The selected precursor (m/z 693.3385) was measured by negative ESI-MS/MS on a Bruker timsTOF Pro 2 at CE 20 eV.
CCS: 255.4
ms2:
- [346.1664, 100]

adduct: [2M-H]-
formula: C19H25NO5
precursor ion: C38H49N2O10-
fragments: 346.1664 C19H24NO5-
